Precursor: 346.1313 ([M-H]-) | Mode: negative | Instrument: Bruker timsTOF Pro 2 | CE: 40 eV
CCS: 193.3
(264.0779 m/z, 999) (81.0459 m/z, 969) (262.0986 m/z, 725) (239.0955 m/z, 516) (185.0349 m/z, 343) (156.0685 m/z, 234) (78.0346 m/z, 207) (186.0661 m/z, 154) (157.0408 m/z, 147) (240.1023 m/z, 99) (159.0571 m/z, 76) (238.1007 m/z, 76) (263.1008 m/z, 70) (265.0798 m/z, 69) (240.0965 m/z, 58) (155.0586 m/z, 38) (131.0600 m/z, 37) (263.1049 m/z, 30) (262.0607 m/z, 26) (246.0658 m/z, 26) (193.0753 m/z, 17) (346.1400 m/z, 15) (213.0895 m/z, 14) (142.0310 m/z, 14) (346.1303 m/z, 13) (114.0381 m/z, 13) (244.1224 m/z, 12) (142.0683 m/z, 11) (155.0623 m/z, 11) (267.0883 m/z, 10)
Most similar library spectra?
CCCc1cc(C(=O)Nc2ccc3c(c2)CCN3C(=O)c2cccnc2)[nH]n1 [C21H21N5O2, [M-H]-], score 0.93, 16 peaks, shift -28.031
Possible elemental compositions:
C16H26FNO2S2 (-0.9 ppm), C19H17N5O2 (+1.0 ppm), C13H27F2NO3S2 (-4.2 ppm), C10H24Cl2FN7O (-5.1 ppm), C14H25F4NS2 (+6.1 ppm); 63 CHNOPSFCl formulas within 10 ppm
Write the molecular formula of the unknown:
C19H17N5O2
Product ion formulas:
264.0779 C15H10N3O2-; 186.0661 C10H8N3O-; 185.0349 C10H5N2O2-; 81.0459 C4H5N2-; 78.0346 C5H4N-
What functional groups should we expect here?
amide, benzene ring, pyridine, pyrazole
Tentative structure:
Cc1cc(C(=O)Nc2ccc3c(c2)CCN3C(=O)c2cccnc2)[nH]n1
